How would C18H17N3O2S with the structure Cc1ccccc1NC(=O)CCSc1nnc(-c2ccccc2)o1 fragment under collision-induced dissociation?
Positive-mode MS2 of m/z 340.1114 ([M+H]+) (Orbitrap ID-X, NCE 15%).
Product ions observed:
big peaks (>30%): 162.091 [C10H12NO+]
mid-size peaks (5-30%): 205.043 [C10H9N2OS+] / 233.038 [C11H9N2O2S+] / 340.111 [C18H18N3O2S+]
